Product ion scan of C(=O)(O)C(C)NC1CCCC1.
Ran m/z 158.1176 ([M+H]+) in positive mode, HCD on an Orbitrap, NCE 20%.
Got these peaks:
peak_mz | rel_int | assignment
44.049 | 74 | C2H6N+
69.070 | 50 | C5H9+
80.024 | 29 | 
90.055 | 100 | C3H8NO2+
112.112 | 9 | C7H14N+
158.118 | 59 | C8H16NO2+
